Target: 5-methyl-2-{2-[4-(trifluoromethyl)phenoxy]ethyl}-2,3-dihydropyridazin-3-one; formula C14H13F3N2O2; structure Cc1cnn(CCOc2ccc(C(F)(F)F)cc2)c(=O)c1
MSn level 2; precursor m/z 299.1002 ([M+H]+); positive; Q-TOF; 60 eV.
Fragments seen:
(145.026,0.142) = C7H4F3+, (141.051,0.057) = C8H7F2+, (137.072,0.473), (111.056,1.000) = C5H7N2O+, (109.076,0.191) = C6H9N2+, (96.045,0.043), (94.053,0.127) = C5H6N2+, (91.054,0.037) = C7H7+, (82.065,0.053), (81.046,0.063),
(80.050,0.060), (68.050,0.058)
Collision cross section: 165.1
